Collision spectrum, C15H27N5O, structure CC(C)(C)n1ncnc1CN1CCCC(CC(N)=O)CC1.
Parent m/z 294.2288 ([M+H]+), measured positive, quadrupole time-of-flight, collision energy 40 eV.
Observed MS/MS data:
110.0968 12
123.0805 6
124.1123 19
126.0916 11
140.1074 13
152.1074 24
169.1338 100
CCS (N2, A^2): 171.0
